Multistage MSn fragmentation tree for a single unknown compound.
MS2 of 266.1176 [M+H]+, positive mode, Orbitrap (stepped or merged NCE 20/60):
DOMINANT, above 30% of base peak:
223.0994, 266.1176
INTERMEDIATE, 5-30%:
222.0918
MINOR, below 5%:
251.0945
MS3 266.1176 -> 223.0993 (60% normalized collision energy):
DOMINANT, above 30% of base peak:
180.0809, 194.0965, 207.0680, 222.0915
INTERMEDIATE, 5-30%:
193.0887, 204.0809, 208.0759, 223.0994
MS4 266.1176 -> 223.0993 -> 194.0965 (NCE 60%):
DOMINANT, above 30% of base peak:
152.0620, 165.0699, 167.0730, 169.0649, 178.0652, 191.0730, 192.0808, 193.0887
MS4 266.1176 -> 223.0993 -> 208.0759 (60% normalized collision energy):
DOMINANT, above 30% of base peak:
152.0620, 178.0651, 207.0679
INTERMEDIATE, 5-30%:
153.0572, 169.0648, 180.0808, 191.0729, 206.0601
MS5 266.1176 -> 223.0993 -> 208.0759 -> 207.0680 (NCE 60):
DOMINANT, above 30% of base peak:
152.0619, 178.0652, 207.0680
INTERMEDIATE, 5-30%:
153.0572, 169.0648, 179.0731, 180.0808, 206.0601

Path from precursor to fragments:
C17H16NO2+ -(C2H3O)-> C15H13NO+ -(CHO)-> C14H12N+
C17H16NO2+ -(C2H3O)-> C15H13NO+ -(CH3)-> C14H10NO+ -(H)-> C14H9NO+
formula: C17H15NO2
smiles: COc1ccc2c(-c3ccc(O)c(C)c3)ccnc2c1
